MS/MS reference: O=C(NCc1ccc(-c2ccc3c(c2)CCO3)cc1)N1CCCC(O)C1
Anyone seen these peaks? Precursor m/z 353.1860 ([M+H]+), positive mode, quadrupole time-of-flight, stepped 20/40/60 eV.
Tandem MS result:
353.1875 10 C21H25N2O3+
209.0974 100 C15H13O+
166.0779 4 C13H10+
165.0708 6 C13H9+
157.0981 3 C7H13N2O2+
128.0714 16 C6H10NO2+
102.0920 3 C5H12NO+
84.0817 7 C5H10N+
